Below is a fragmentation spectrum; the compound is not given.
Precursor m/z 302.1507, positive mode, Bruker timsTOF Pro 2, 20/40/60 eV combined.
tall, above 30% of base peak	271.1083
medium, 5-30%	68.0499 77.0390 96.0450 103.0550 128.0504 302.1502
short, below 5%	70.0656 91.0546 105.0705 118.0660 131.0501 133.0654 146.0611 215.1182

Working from [M+H]+: M = 302.1507 - 1.0073 = 301.1434 Da.
10 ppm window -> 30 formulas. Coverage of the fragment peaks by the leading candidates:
C16H19N3O3 +2.6 ppm, 100%
C10H20N7O2P +6.0 ppm, 97%
C9H16FN9O2 +7.7 ppm, 97%
Result: C16H19N3O3 explains the most MS/MS signal at +2.6 ppm, RDBE 9.
Peak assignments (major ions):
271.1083 C15H15N2O3+, loss of methylamine (CH5N)
146.0611 C9H8NO+, loss of C7H12N2O2
131.0501 C9H7O+, loss of C7H13N3O2
128.0504 C9H6N+, loss of C7H14N2O3
105.0705 C8H9+, loss of C8H11N3O3
103.0550 C8H7+, loss of C8H13N3O3
96.0450 C5H6NO+, loss of C11H14N2O2
77.0390 C6H5+, loss of C10H15N3O3; phenyl
68.0499 C4H6N+, loss of C12H14N2O3
Product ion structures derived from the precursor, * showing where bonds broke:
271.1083 *C(=O)c1cccc(CCN2C(=O)C3CCCN3C2=O)c1
146.0611 *Cc1cccc(C(=O)NC)c1
131.0501 *CCc1cccc(C(*)=O)c1
105.0705 *CCc1cccc(*)c1
The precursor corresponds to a C16H19N3O3 species with structure CNC(=O)c1cccc(CCN2C(=O)C3CCCN3C2=O)c1.
